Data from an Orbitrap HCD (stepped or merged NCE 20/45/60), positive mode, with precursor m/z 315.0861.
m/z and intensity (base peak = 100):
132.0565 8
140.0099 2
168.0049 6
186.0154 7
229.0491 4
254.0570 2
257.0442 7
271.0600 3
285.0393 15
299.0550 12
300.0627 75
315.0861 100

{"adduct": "[M+H]+", "formula": "C17H14O6", "np_class": "Shikimates and Phenylpropanoids / Isoflavonoids / Isoflavones", "groups": "phenol, methoxy, benzene ring", "name": "Irisolidone", "smiles": "COc1ccc(-c2coc3cc(O)c(OC)c(O)c3c2=O)cc1", "reported_from": "Pueraria montana, Iris tingitana, Wisteria brachybotrys and others"}
